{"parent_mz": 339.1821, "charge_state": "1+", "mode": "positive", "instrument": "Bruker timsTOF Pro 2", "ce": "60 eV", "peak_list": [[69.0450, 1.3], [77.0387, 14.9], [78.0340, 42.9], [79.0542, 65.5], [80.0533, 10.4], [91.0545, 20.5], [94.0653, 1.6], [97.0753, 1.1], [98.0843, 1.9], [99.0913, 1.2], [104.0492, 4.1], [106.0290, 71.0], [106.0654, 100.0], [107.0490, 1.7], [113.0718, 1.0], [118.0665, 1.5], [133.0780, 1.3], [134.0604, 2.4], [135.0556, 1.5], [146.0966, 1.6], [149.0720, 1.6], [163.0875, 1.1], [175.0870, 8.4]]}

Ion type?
[M+H]+
What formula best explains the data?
C19H22N4O2
Which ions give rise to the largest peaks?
175.0870 C10H11N2O+, 106.0654 C7H8N+, 106.0290 C6H4NO+, 104.0492 C7H6N+, 91.0545 C7H7+, 79.0542 C6H7+, 78.0340 C5H4N+, 77.0387 C6H5+
Lost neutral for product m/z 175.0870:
C9H12N2O
Which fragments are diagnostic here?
91.0545 = benzyl/tropylium, 77.0387 = phenyl
In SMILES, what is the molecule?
c1ccc(C(C(N)=O)N2CCCN(C(=O)c3ccncc3)CC2)cc1
